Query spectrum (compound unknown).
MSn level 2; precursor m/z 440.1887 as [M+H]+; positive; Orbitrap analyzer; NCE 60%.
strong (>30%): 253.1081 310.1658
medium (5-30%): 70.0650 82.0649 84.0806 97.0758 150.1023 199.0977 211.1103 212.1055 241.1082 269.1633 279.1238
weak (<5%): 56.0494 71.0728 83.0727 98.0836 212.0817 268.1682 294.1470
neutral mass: 439.1820
precursor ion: C23H24F2N5O2+
formula: C23H23F2N5O2
groups: amide, tertiary amine, aniline nitrogen, benzene ring, piperazine, aryl fluoride
smiles: c1(OCC(=O)Nc2cccc(-c3ccc(N4CCN(C)CC4)nn3)c2)ccc(F)cc1F
